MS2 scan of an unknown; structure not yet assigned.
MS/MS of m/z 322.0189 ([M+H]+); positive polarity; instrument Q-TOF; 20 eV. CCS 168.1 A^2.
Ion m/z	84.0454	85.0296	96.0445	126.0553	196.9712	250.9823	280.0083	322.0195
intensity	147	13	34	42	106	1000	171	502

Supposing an [M+H]+ ion, M works out to 322.0189 - 1.0073 = 321.0116 Da.
Allowing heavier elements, C13H12BrN3O2 fits at +1.0 ppm (RDBE 9).
Fragments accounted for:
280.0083 C11H11BrN3O+, loss of ketene (C2H2O)
250.9823 C10H8BrN2O+, loss of C3H5NO
196.9712 C7H6BrN2+, loss of C6H7NO2
96.0445 C5H6NO+, loss of C8H7BrN2O
84.0454 C4H6NO+, loss of C9H7BrN2O
For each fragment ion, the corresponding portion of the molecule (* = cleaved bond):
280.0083 *N1CC(c2nc(-c3ccccc3Br)no2)C1
96.0445 *C1CN(C(C)=O)C1
Hit: 1-{3-[3-(2-bromophenyl)-1,2,4-oxadiazol-5-yl]azetidin-1-yl}ethan-1-one, C13H12BrN3O2, C1C(c2nc(-c3ccccc3Br)no2)CN1C(C)=O
